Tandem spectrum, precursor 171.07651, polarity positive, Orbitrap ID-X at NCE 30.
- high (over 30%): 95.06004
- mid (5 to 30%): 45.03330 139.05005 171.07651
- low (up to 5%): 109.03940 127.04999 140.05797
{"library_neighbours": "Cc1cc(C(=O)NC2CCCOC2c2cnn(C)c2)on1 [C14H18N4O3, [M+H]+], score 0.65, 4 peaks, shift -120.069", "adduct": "[M+H]+", "candidate_formulas": "C7H10N2O3 (+0.5 ppm), C5H12F2N2S (+1.8 ppm)", "formula": "C7H10N2O3", "fragments": "139.05005 C6H7N2O2+, 95.06004 C5H7N2+, 45.03330 C2H5O+", "smiles": "COCc1nn(C)cc1C(=O)O"}
